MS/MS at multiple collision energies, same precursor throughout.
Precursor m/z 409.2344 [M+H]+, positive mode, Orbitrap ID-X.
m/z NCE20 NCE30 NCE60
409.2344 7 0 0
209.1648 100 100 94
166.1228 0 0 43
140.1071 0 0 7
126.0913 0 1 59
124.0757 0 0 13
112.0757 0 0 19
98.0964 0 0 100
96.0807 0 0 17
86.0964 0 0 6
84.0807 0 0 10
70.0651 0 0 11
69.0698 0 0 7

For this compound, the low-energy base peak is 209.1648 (C12H21N2O+) and the high-energy base peak is 98.0964 (C6H12N+).
1. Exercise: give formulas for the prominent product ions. 209.1648 C12H21N2O+, 166.1228 C10H16NO+, 126.0913 C7H12NO+, 124.0757 C7H10NO+, 112.0757 C6H10NO+, 98.0964 C6H12N+, 96.0807 C6H10N+, 70.0651 C4H8N+
2. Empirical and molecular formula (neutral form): C22H28N6O2
3. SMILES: Cn1c(=O)c2ccccc2n2c(CN3CCC(C(=O)N4CCCCC4)CC3)nnc12
